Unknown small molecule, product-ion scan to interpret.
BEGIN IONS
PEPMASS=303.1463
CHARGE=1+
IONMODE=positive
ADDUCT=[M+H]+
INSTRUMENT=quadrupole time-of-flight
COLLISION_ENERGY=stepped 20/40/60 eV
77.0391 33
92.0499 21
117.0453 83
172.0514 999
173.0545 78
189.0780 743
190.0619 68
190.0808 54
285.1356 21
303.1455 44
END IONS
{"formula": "C15H18N4O3", "smiles": "C1COCCC1(CO)NC(=O)c1ncn(-c2ccccc2)n1"}
